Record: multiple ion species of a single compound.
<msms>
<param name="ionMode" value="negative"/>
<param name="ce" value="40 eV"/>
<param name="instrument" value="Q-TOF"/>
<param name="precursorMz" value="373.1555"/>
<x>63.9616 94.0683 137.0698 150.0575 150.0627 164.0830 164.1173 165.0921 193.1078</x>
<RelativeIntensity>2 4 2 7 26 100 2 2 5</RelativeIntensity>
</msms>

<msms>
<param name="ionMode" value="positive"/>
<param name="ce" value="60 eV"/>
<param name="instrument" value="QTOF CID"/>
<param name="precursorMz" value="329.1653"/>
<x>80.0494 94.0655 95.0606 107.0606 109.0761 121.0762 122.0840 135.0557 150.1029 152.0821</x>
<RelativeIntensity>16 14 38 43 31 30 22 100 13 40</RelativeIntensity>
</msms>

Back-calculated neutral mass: 328.1573 from 373.1555 as [M+HCOO]-, 328.1580 from 329.1653 as [M+H]+.
Which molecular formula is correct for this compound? C14H24N4O3S
Major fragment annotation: from the [M+HCOO]- precursor, 164.0830 C8H10N3O-
Canonical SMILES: Cn1cc(C2CN(S(=O)(=O)CC(C)(C)C)CC2C(N)=O)cn1
